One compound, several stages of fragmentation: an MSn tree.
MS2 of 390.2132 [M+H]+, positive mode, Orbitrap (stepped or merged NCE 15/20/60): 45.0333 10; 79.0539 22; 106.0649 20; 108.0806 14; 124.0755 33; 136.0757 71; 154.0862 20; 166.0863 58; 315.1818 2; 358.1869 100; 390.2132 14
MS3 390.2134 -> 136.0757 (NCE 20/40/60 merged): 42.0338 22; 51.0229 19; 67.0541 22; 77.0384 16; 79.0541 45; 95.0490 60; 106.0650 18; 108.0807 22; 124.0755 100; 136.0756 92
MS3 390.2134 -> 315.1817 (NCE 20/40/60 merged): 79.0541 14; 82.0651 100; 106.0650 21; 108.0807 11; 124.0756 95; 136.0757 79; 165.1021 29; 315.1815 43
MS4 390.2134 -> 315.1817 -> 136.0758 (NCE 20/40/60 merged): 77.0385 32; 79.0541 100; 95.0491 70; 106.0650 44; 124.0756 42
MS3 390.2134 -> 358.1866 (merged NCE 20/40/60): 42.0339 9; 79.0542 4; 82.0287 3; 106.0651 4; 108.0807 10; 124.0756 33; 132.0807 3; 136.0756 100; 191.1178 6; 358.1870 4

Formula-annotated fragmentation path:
C19H28N5O4+ -(C11H18N4O3)-> C8H10NO+
C19H28N5O4+ -(CH4O)-> C18H24N5O3+
Top-ranked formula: C19H27N5O4
Structure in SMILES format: COCc1cnc(OC)c(CNC2CCN(c3cc(=O)n(C)c(=O)n3C)C2)c1
